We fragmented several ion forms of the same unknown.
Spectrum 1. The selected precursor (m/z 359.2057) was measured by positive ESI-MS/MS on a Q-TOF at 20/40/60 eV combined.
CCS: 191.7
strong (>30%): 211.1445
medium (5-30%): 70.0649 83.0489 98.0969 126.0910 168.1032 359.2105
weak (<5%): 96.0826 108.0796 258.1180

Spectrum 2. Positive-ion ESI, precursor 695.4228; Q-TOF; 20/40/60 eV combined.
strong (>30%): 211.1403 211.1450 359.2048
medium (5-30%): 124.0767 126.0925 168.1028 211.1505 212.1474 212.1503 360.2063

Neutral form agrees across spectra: 336.2165 from 359.2057 as [M+Na]+, 336.2168 from 695.4228 as [2M+Na]+.
- Formula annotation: C17H28N4O3
- What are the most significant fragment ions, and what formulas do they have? from the [M+Na]+ precursor, 211.1445 C11H19N2O2+; 168.1032 C9H14NO2+; 126.0910 C7H12NO+; 98.0969 C6H12N+; 83.0489 C5H7O+
- Molecular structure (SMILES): C1CC1NC(=O)C(O)C1CCN(Cc2noc(CCCC)n2)CC1
